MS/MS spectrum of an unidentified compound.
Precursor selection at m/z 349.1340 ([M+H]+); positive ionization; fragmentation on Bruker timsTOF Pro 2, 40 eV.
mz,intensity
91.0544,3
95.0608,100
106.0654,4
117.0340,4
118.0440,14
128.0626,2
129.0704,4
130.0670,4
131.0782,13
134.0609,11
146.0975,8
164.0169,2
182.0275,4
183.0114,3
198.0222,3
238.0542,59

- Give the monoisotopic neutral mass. 348.1256
- Composition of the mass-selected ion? C16H21N4O3S+
- Write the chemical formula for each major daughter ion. 238.0542 C11H12NO3S+, 198.0222 C8H8NO3S+, 182.0275 C8H8NO2S+, 146.0975 C10H12N+, 134.0609 C8H8NO+, 117.0340 C8H5O+, 106.0654 C7H8N+, 95.0608 C5H7N2+
- Formula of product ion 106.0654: C7H8N+
- Assign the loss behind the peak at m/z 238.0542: C5H9N3
- Which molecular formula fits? C16H20N4O3S
- What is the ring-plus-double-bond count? 9
- Moieties: amide, sulfonamide, benzene ring, imidazole
- Annotation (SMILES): Cc1ccc(S(=O)(=O)NC2CC2)cc1C(=O)NC(C)c1ncc[nH]1
